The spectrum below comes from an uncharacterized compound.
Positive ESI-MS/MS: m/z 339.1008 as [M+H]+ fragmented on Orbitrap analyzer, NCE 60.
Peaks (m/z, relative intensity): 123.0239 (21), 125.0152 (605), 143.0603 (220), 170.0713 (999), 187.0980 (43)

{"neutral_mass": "338.0934", "formula": "C18H15ClN4O", "rdbe": "13", "smiles": "c1cc(Cl)ccc1CC(=O)NCc1nccnc1-c1cccnc1"}
